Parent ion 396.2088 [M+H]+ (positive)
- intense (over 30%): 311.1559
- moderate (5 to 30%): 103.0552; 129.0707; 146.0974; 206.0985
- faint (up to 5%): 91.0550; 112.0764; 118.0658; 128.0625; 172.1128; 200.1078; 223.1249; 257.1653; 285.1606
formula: C23H26FN3O2
precursor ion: C23H27FN3O2+
fragments: 311.1559 C19H20FN2O+, 206.0985 C12H13FNO+
groups: amide; tertiary amine; benzene ring; piperidine; aryl fluoride
smiles: N(C(=O)C(c1ccccc1)N1CCC(C(=O)Nc2ccc(F)cc2)CC1)C1CC1
instrument: Bruker timsTOF Pro 2
collision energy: 40 eV
ccs: 200.3
